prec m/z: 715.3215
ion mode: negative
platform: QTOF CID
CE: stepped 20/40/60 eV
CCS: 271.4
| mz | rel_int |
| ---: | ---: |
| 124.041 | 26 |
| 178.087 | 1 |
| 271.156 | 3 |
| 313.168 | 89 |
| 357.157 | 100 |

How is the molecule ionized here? [2M-H]-. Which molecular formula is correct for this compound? C18H22N4O4. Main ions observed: 357.157 C18H21N4O4-, 313.168 C17H21N4O2-, 124.041 C6H6NO2-. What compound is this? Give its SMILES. Cc1cc(N2CCC(N(C)C(=O)c3ccc(C(=O)O)o3)CC2)nc(C)n1.
